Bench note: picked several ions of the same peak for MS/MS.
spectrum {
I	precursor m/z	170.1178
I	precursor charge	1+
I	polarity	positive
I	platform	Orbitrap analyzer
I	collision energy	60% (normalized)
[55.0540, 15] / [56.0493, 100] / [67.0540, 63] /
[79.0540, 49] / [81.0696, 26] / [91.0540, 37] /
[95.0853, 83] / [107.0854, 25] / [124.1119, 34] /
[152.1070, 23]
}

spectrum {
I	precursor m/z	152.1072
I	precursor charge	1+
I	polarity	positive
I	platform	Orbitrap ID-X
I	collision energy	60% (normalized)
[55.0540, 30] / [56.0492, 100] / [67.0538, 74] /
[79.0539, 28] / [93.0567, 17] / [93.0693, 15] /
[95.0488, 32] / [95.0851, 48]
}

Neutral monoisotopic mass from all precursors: 169.1105 from 170.1178 as [M+H]+, 169.1105 from 152.1072 as [M+H-H2O]+.
Formula	C9H15NO2
Fragments	from the [M+H]+ precursor, 95.0853 C7H11+, 91.0540 C7H7+, 79.0540 C6H7+, 67.0540 C5H7+, 56.0493 C3H6N+
Name	3-azabicyclo[3.3.1]nonane-9-carboxylic acid
Smiles	O=C(O)C1C2CCCC1CNC2
